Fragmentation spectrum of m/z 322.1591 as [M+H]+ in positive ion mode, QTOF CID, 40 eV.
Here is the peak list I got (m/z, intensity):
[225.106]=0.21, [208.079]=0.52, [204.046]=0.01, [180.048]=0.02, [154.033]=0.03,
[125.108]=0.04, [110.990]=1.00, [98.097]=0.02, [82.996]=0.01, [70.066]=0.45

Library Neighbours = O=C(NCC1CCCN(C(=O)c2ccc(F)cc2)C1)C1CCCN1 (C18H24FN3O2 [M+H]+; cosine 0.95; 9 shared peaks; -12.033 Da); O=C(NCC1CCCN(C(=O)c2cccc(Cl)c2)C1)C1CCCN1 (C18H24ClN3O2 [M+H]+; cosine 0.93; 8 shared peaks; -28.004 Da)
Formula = C16H23N3O2S
Rdbe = 7
Smiles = O=C(NCC1CCCN(C(=O)c2ccsc2)C1)C1CCCN1
